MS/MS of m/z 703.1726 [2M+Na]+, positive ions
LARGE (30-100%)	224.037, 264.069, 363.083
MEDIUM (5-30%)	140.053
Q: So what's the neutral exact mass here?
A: 340.0915
Q: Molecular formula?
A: C15H20N2O3S2
Q: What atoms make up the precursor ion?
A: C30H40N4NaO6S4+
Q: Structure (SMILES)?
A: COc1ccc(C)cc1S(=O)(=O)NC(C)(C)c1nc(C)cs1
Q: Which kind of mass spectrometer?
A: Bruker timsTOF Pro 2
Q: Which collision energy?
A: 60 eV
Q: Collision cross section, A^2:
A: 249.1
